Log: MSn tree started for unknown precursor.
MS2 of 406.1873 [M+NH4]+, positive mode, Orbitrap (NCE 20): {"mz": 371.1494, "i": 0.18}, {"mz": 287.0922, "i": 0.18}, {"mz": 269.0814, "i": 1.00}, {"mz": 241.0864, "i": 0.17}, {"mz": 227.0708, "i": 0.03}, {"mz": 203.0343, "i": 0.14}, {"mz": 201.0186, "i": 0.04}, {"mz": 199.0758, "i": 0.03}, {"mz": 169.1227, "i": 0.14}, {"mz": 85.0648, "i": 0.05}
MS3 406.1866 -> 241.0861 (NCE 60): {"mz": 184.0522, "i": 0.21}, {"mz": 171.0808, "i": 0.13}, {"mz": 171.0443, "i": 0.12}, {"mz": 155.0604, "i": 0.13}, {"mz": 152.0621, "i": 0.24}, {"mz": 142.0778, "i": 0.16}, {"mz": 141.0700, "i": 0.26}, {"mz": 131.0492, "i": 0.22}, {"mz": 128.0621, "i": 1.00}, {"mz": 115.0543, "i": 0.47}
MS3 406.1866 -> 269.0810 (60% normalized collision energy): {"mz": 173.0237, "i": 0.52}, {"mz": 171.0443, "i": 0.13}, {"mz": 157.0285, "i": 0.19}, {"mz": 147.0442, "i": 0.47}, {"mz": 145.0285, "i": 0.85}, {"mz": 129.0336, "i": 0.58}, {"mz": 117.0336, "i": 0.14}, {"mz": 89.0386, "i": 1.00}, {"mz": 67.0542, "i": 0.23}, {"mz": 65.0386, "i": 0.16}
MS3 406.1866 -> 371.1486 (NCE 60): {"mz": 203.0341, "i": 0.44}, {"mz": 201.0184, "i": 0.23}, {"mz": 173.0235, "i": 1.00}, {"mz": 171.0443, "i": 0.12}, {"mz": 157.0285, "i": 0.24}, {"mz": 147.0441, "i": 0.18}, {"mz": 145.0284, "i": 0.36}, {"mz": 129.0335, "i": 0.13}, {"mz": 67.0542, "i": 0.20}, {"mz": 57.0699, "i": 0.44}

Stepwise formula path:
C21H28NO7+ -(C6H15NO4)-> C15H13O3+
C21H28NO7+ -(C5H15NO3)-> C16H13O4+
C21H28NO7+ -(H5NO)-> C21H23O6+
Q: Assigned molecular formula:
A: C21H24O7
Q: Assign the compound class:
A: Coumarins and derivatives / Furanocoumarins
Q: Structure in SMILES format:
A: CC(C)CC(=O)OC(COc1c2occc2cc2ccc(=O)oc12)C(C)(C)O
Q: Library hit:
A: Heraclenol 2'-O-isovalerate
